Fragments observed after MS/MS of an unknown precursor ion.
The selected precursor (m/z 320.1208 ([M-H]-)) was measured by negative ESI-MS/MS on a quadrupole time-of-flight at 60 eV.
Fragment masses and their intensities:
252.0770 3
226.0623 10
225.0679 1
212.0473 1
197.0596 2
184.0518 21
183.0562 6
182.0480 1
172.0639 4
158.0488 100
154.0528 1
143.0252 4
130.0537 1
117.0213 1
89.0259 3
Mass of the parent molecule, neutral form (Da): 321.1289. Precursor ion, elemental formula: C16H16F2N3O2-. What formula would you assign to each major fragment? 252.0770 C14H10N3O2-, 226.0623 C12H8N3O2-, 184.0518 C10H6N3O-, 158.0488 C9H6N2O-, 143.0252 C8H3N2O-. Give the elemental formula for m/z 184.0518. C10H6N3O-. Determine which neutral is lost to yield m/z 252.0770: C2H6F2. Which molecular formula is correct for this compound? C16H17F2N3O2. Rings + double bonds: 9. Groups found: amide; benzene ring; pyrimidine. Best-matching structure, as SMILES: N(CC(F)F)(C(=O)c1ccc2c(=O)[nH]c(C)nc2c1)C1CCC1.
